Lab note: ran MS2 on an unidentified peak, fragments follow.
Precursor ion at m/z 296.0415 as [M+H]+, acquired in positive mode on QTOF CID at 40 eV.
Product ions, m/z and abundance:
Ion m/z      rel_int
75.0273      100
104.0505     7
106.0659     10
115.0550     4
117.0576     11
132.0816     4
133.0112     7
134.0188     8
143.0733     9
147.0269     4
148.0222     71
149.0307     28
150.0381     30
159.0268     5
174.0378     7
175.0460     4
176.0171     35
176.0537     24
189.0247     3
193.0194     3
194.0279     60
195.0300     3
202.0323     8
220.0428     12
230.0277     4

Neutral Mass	295.0337
Precursor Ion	C13H14NO3S2+
Fragments	194.0279 C9H8NO2S+; 148.0222 C8H6NS+; 75.0273 C3H7S+
Formula	C13H13NO3S2
Rdbe	8
Groups	carboxylic acid, amide, thioether, benzene ring, thiophene
Smiles	CSC(C)C(=O)Nc1ccc2sc(C(=O)O)cc2c1
